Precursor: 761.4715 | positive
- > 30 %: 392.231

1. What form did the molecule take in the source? [2M+Na]+
2. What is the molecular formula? C22H31N3O2
3. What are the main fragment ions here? 392.231 C22H31N3NaO2+
4. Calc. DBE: 9
5. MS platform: Bruker timsTOF Pro 2
6. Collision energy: 20 eV
7. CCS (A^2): 290.9
